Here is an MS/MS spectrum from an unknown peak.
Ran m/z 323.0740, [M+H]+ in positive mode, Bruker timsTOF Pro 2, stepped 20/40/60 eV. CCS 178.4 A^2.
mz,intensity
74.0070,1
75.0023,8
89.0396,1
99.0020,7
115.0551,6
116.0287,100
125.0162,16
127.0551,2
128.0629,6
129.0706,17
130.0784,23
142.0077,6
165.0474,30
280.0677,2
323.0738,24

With [M+H]+ as the ion type, we get M = 323.0740 - 1.0073 = 322.0667.
Of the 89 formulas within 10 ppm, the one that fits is C14H15ClN4OS (+3.8 ppm, RDBE 9).
Fragment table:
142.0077 C4H4N3OS+, loss of C10H12ClN
130.0784 C10H10+, loss of C4H6ClN4OS
129.0706 C10H9+, loss of C4H7ClN4OS
128.0629 C10H8+, loss of C4H8ClN4OS
116.0287 C3H6N3S+, loss of C11H10ClNO
115.0551 C9H7+, loss of C5H9ClN4OS
99.0020 C3H3N2S+, loss of C11H13ClN2O
Compound: 1-[(4-chlorophenyl)(cyclopropyl)methyl]-3-(5-methyl-1,3,4-thiadiazol-2-yl)urea. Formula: C14H15ClN4OS. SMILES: Cc1nnc(NC(=O)NC(c2ccc(Cl)cc2)C2CC2)s1.
